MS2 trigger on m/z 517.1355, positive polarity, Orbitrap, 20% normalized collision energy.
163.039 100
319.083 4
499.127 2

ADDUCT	[M+H]+
CANDIDATE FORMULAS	C36H21O2P (+0.6 ppm), C27H19ClF2N6O (+1.0 ppm), C20H28Cl2F6O4 (+2.6 ppm), C27H27ClFO5P (+2.6 ppm), C25H24O12 (+2.8 ppm); 278 CHNOPSFCl formulas within 5 ppm
FORMULA	C25H24O12
FRAGMENTS	319.083 C16H15O7+; 163.039 C9H7O3+
CLASS	Organic oxygen compounds > Organooxygen compounds > Alcohols and polyols
NP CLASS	Shikimates and Phenylpropanoids; Phenylpropanoids (C6-C3)
SMILES	O=C(C=Cc1ccc(O)c(O)c1)OC1CC(O)(C(=O)O)CC(O)C1OC(=O)C=Cc1ccc(O)c(O)c1
REPORTED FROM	Ipomoea batatas, Cynara cardunculus, among others
